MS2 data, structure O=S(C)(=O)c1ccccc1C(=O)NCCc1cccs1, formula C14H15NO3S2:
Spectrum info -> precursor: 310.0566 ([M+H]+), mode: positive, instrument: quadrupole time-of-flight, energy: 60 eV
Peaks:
dominant, above 30% of base peak: [76.0308 [C6H4+]	80.0257	81.0333	92.0255	104.0258 [C7H4O+]	151.9931 [C7H4O2S+]	183.0118 [C8H7O3S+]]
intermediate, 5-30%: [91.0543	97.0104 [C5H5S+]	109.0284	110.0363	111.0268 [C6H7S+]	120.0210	121.0284]
Ion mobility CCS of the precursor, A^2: 163.7
